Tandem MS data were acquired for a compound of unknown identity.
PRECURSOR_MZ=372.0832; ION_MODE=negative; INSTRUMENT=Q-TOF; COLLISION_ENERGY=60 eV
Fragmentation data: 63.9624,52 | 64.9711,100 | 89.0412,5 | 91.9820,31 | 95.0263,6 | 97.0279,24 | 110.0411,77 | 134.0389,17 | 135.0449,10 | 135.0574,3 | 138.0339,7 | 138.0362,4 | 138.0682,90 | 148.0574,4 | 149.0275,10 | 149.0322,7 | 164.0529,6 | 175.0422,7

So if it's [M-H]-, the molecule itself is 372.0832 + 1.0073 = 373.0905 Da.
formula_candidates=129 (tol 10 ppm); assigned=C15H17F2N3O4S; error=-0.8 ppm; rdbe=8
Here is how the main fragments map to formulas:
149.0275 C5H9O3S-, loss of C10H7F2N3O
91.9820 CH2NO2S-, loss of C14H14F2N2O2
64.9711 HO2S-, loss of C15H15F2N3O2
63.9624 O2S-, loss of C15H16F2N3O2
Output: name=1-(2,4-difluorophenyl)-N-{[(2R,5S)-5-(3-methyl-1,2,4-oxadiazol-5-yl)oxolan-2-yl]methyl}methanesulfonamide; formula=C15H17F2N3O4S; smiles=C(NS(=O)(=O)Cc1ccc(F)cc1F)C1CCC(c2nc(C)no2)O1
